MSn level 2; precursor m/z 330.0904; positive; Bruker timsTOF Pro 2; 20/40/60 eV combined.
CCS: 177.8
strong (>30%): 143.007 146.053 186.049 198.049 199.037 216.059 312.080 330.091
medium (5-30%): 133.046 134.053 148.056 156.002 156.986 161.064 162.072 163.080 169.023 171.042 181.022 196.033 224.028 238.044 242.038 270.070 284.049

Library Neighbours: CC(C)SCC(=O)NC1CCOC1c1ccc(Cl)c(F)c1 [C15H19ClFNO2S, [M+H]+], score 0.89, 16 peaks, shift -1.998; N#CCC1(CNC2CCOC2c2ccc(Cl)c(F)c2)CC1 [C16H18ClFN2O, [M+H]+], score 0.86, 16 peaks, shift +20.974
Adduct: [M+H]+
Formula: C15H17ClFNO4
Smiles: CCOC(=O)CC(=O)NC1CCOC1c1ccc(Cl)c(F)c1
